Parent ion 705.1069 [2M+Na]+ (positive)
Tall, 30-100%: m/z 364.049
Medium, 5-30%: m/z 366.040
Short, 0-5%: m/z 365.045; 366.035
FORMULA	C15H11N5O3S
RDBE	13
INSTRUMENT	Bruker timsTOF Pro 2
COLLISION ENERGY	20 eV
CCS	239.5
